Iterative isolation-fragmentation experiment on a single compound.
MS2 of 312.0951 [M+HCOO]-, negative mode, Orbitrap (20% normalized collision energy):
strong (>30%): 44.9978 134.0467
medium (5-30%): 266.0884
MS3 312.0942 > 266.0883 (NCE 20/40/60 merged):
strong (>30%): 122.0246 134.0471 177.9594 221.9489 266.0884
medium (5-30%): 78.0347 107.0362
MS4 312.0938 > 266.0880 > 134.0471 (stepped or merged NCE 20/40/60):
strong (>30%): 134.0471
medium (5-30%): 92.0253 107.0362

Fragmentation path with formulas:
C11H14N5O6- -(CH2O2)-> C10H12N5O4- -(C5H8O4)-> C5H4N5-
Give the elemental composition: C10H13N5O4. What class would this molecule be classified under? Nucleosides, nucleotides, and analogues / Purine nucleosides. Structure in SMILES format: Nc1ncnc2c1ncn2C1OC(CO)C(O)C1O.
